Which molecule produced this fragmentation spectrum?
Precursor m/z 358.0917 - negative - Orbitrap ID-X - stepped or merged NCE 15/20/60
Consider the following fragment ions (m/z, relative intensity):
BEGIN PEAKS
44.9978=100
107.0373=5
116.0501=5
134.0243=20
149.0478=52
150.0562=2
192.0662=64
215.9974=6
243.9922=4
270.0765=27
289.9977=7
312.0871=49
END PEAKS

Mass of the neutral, [M+HCOO]- basis: 358.0917 - 44.9982 = 313.0935 Da
Even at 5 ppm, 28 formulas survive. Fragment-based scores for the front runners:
C11H16N5O4P -1.6 ppm, 82%
C15H17F2NO2S -4.2 ppm, 87%
C11H13F2N7S +4.4 ppm, 82%
C17H15NO5 -4.9 ppm, 94%
In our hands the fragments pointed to C17H15NO5: -4.9 ppm, RDBE 11.
Assign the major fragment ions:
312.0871 C17H14NO5-, loss of formic acid from the adduct (CH2O2)
270.0765 C15H12NO4-, loss of C3H4O3
192.0662 C10H10NO3-, loss of C8H6O4
149.0478 C8H7NO2-, loss of C10H9O5
134.0243 C7H4NO2-, loss of C11H12O5
107.0373 C6H5NO-, loss of C12H11O6
44.9978 CHO2-, loss of C17H15NO5
For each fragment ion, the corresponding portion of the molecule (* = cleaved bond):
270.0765 *Nc1ccc(OC2(C)OC(=O)c3ccccc3O2)cc1
149.0478 *Oc1ccc(NC(C)=O)cc1
134.0243 *Oc1ccc(NC(*)=O)cc1
107.0373 *Nc1ccc(O*)cc1
Taken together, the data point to Parcetasal (C17H15NO5; CC(=O)Nc1ccc(OC2(C)OC(=O)c3ccccc3O2)cc1).
